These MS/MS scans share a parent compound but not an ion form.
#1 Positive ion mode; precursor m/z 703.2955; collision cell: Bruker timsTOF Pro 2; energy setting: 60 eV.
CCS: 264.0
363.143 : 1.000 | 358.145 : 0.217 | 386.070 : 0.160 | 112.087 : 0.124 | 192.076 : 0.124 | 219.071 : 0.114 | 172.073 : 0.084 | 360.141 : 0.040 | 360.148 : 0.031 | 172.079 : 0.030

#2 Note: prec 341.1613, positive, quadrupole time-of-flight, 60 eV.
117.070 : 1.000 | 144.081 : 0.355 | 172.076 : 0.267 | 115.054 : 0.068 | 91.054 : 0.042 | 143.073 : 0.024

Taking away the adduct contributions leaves 340.1531 from 703.2955 as [2M+Na]+, 340.1540 from 341.1613 as [M+H]+.
formula: C18H20N4O3
fragments: from the [2M+Na]+ precursor, 363.143 C18H20N4NaO3+, 112.087 C5H10N3+
smiles: Cc1nnc(C2CN(C(=O)c3cc4c(C)c(C)ccc4[nH]3)CCO2)o1
name: 4,5-dimethyl-2-[2-(5-methyl-1,3,4-oxadiazol-2-yl)morpholine-4-carbonyl]-1H-indole
